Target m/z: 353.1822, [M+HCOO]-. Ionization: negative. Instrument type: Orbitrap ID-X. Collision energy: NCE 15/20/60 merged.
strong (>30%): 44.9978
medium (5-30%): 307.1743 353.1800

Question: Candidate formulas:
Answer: C9H25N8O2P (+0.6 ppm), C14H28O7 (+1.6 ppm), C13H26F2N4S (-2.0 ppm); 7 CHNOPSFCl formulas within 5 ppm
Question: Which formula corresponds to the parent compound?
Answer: C14H28O7
Question: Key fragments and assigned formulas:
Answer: 44.9978 CHO2-
Question: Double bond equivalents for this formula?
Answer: 1
Question: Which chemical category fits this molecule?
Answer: Fatty Acyls / Fatty acyl glycosides
Question: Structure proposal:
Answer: CC(C)CCC(O)CCOC1OC(CO)C(O)C(O)C1O
